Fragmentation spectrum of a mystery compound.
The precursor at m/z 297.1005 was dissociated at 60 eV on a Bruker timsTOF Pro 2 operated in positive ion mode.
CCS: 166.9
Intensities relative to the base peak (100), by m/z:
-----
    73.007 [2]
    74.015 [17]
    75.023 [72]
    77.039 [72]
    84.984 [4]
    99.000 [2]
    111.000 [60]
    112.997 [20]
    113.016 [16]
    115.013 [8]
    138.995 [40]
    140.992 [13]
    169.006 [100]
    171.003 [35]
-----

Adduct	[M+H]+
Fragments	169.006 C8H6ClO2+, 138.995 C7H4ClO+, 113.016 C6H6Cl+, 111.000 C6H4Cl+, 77.039 C6H5+, 75.023 C6H3+, 74.015 C6H2+
Diagnostic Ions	77.039 = phenyl
Formula	C14H17ClN2O3
Rdbe	7
Groups	amide; tertiary amine; benzene ring; piperidine; aryl chloride
Smiles	NC(=O)C1CCN(Cc2cc(Cl)c3c(c2)OCO3)CC1
Name	1-[(7-chloro-1,3-dioxaindan-5-yl)methyl]piperidine-4-carboxamide
